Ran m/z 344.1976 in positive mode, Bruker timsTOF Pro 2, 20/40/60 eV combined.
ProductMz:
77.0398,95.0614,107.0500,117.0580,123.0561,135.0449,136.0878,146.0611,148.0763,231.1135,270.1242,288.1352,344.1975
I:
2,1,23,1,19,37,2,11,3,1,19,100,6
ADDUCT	[M+H]+
NEUTRAL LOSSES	C4H8 (butene) to 288.1352
FORMULA	C19H25N3O3
GROUPS	carboxylic acid, amide, benzene ring, pyrazole
SMILES	CCc1c(C(=O)N(C)Cc2ccc(C(=O)O)cc2)cnn1C(C)(C)C
NAME	4-{[1-(1-tert-butyl-5-ethyl-1H-pyrazol-4-yl)-N-methylformamido]methyl}benzoic acid
